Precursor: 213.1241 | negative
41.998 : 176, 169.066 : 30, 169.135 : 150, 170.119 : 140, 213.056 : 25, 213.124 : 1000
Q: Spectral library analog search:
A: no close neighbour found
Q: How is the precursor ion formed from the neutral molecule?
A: [M-H]-
Q: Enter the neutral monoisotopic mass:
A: 214.1317
Q: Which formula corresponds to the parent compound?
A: C10H18N2O3
Q: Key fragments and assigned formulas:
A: 170.119 C9H16NO2-, 169.135 C9H17N2O-, 41.998 CNO-
Q: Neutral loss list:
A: CHNO (isocyanic acid) to 170.119, CO2 (carbon dioxide) to 169.135
Q: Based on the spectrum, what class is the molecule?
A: Fatty acids and conjugates
Q: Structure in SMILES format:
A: CC1NC(=O)NC1CCCCCC(=O)O
Q: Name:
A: d-Desthiobiotin
Q: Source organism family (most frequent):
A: Enterobacteriaceae
Q: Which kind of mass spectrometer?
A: Orbitrap ID-X
Q: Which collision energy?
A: 20% (normalized)
